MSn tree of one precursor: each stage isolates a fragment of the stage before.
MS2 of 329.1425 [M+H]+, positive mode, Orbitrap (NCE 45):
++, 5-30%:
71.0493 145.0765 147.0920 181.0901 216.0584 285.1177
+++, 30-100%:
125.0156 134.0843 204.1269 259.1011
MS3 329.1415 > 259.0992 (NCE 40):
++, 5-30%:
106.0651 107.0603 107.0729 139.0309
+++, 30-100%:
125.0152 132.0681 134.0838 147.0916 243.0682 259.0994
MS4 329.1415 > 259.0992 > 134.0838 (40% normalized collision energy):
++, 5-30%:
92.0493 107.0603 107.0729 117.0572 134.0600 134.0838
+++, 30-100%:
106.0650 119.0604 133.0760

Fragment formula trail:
C19H22ClN2O+ -(C4H6O)-> C15H16ClN2+ -(C7H6Cl)-> C8H10N2+
Proposed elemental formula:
C19H21ClN2O
Putative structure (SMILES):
CC1CCN(c2cc(N)cc(C(=O)c3ccc(Cl)cc3)c2)CC1
